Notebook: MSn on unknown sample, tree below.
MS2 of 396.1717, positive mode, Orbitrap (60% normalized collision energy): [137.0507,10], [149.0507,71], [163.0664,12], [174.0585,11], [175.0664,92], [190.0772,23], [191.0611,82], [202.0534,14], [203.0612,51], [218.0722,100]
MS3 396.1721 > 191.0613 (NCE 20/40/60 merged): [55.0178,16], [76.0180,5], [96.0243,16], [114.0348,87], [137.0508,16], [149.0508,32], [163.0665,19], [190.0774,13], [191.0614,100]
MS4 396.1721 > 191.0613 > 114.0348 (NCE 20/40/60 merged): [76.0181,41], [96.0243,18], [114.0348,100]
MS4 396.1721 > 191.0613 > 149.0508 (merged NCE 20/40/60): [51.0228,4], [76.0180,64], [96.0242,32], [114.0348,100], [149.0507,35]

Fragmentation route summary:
C22H23FN3O3+ -(C12H15NO2)-> C10H8FN2O+ -(C2H2O)-> C8H6FN2+
Adduct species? [M+H]+
Suggest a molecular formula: C22H22FN3O3
What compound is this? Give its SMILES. CC(C)c1ccc(OCC(=O)N2CCc3nc4ccc(F)cn4c(=O)c3C2)cc1
